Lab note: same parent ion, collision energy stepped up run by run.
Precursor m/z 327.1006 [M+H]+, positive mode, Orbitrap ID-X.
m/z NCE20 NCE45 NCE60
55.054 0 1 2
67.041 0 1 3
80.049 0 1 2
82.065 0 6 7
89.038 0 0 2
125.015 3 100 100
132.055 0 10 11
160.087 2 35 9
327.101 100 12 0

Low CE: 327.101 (C17H16ClN4O+) most intense. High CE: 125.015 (C7H6Cl+) most intense.
Q: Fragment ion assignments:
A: 160.087 C9H10N3+; 132.055 C7H6N3+; 125.015 C7H6Cl+
Q: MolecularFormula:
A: C17H15ClN4O
Q: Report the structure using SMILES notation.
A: O=C(NCc1ccc(Cl)cc1)c1ccc2nc(C3CC3)cn2n1
Q: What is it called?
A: N-[(4-chlorophenyl)methyl]-2-cyclopropylimidazo[1,2-b]pyridazine-6-carboxamide
